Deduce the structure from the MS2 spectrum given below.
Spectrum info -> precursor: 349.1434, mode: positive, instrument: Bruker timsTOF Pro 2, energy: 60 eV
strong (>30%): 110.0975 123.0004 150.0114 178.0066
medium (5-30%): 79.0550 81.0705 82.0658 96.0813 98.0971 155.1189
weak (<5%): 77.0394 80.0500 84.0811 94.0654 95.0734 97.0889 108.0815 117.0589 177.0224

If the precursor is [M+H]+, then M = 349.1434 - 1.0073 = 348.1361 Da.
formula_candidates=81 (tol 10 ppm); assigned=C17H21ClN4O2; error=+2.4 ppm; rdbe=9
Assigned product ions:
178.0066 C9H5ClNO+, loss of C8H17N3O
155.1189 C8H15N2O+, loss of C9H7ClN2O
150.0114 C8H5ClN+, loss of C9H17N3O2
110.0975 C7H12N+, loss of C10H10ClN3O2
98.0971 C6H12N+, loss of C11H10ClN3O2
96.0813 C6H10N+, loss of C11H12ClN3O2
82.0658 C5H8N+, loss of C12H14ClN3O2
81.0705 C6H9+, loss of C11H13ClN4O2
79.0550 C6H7+, loss of C11H15ClN4O2
Matched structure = N-[1-(carbamoylmethyl)-2-methylpiperidin-3-yl]-5-chloro-1H-indole-2-carboxamide, C17H21ClN4O2, CC1C(NC(=O)c2cc3cc(Cl)ccc3[nH]2)CCCN1CC(N)=O
